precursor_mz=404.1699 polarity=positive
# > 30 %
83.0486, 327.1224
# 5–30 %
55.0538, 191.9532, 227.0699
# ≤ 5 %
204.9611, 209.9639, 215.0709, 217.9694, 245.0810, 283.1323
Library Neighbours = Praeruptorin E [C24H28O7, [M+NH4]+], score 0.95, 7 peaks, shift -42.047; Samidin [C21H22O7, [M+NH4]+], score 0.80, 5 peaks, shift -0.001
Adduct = [M+NH4]+
Formula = C21H22O7
Precursor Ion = C21H26NO7+
Fragments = 327.1224 C19H19O5+; 283.1323 C18H19O3+; 227.0699 C14H11O3+; 83.0486 C5H7O+; 55.0538 C4H7+
Instrument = Orbitrap ID-X
Collision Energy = NCE 20
